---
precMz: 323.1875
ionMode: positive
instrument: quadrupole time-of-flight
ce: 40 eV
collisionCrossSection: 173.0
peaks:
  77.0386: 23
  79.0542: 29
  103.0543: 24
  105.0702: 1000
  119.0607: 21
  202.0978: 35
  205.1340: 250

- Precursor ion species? [M+H]+
- Computed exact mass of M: 322.1794
- Give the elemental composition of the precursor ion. C19H23N4O+
- Major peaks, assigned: 205.1340 C12H17N2O+; 202.0978 C11H12N3O+; 105.0702 C8H9+
- Annotate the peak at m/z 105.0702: C8H9+
- Precursor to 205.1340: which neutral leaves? C7H6N2
- Indicative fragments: 77.0386 = phenyl
- Molecular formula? C19H22N4O
- Total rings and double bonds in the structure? 11
- Functional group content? urea; benzene ring; imidazole
- Deduced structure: Cc1cccc(CNC(=O)NCCCn2cnc3ccccc32)c1
